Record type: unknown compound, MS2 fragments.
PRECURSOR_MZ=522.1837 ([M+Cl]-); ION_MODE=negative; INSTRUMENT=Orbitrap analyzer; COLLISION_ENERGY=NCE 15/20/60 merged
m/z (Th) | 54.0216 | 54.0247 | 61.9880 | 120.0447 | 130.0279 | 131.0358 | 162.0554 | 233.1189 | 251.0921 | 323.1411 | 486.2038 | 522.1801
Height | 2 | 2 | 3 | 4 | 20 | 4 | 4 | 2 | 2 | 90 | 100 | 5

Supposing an [M+Cl]- ion, M works out to 522.1837 - 34.9694 = 487.2143 Da.
My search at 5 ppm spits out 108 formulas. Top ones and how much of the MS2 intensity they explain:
C23H27F2N7O3 -0.1 ppm, 55%
C17H29N9O8 +0.8 ppm, 55%
C28H29F4NO2 +1.8 ppm, 95%
C17H37N5O7S2 +1.8 ppm, 85%
C26H26FN7O2 +2.3 ppm, 97%
The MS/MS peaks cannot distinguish C26H26FN7O2 from C28H29F4NO2. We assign C26H26FN7O2 (+2.3 ppm error, RDBE 17).
Subformula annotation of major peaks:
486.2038 C26H25FN7O2-, loss of hydrogen chloride (ClH)
131.0358 C6H3N4-, loss of C20H23ClFN3O2
Structural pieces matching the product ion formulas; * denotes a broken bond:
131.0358 *Nc1nc(*)c2cc[nH]c2n1
Chemical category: Piperazines
Result: Avitinib | C26H26FN7O2 | C=CC(=O)Nc1cccc(Oc2nc(Nc3ccc(N4CCN(C)CC4)c(F)c3)nc3[nH]ccc23)c1
